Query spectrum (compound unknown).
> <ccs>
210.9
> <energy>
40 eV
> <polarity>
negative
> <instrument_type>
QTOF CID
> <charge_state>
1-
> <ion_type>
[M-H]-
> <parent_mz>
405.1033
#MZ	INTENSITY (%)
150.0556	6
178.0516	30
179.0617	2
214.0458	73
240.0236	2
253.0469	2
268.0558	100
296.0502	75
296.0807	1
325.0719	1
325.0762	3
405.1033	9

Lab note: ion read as [M-H]-, so M = 405.1033 + 1.0073 = 406.1106 Da.
Formula: C21H18N4O3S, +1.5 ppm, RDBE 15 (one of 201 candidates at 10 ppm).
Assigned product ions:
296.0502 C15H10N3O2S-, loss of C6H7NO
268.0558 C14H10N3OS-, loss of C7H7NO2
214.0458 C11H8N3S-, loss of C10H9NO3
178.0516 C9H8NO3-, loss of C12H9N3S
150.0556 C8H8NO2-, loss of C13H9N3OS
Fragment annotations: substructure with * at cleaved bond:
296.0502 *C(=O)CC(*)C(=O)Nc1ccc(-c2cn3ccsc3n2)cc1
214.0458 *Nc1ccc(-c2cn3ccsc3n2)cc1
150.0556 *CC(=O)N(C*)Cc1ccco1
Note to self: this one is O=C(Nc1ccc(-c2cn3ccsc3n2)cc1)C1CC(=O)N(Cc2ccco2)C1, C21H18N4O3S.
A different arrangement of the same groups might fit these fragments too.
